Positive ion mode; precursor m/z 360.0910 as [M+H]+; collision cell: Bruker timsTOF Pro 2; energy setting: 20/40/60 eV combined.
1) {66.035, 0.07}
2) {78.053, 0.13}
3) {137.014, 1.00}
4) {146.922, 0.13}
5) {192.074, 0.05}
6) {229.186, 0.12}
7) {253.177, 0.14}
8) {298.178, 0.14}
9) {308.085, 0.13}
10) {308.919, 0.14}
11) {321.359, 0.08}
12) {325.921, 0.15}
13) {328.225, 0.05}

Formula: C18H15ClFN3O2
Groups: amide; aniline nitrogen; benzene ring; aryl fluoride; aryl chloride
Smiles: O=C(N)c1cc(NCc2nc(C)c(-c3ccc(Cl)cc3)o2)ccc1F
